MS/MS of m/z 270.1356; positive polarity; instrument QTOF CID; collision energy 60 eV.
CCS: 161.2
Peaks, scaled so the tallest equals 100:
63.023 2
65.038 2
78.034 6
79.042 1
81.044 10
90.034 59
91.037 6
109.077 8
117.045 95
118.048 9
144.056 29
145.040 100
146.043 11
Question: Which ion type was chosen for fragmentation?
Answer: [M+H]+
Question: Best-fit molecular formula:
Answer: C14H15N5O
Question: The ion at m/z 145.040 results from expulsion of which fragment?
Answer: C6H11N3
Question: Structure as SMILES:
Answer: O=C(NCCCn1cccn1)c1cn2ccccc2n1
Question: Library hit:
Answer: N-[3-(1H-pyrazol-1-yl)propyl]imidazo[1,2-a]pyridine-2-carboxamide
